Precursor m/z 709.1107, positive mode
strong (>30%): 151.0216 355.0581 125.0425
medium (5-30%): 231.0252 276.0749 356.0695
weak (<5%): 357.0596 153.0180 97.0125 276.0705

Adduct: [2M+H]+
Formula: C15H15FN2O3S2
Rdbe: 9
Smiles: c1(F)ccc(NC(=O)c2cc3c(s2)CCC3)cc1NS(C)(=O)=O
Instrument: Bruker timsTOF Pro 2
Collision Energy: 60 eV
Ccs: 239.0
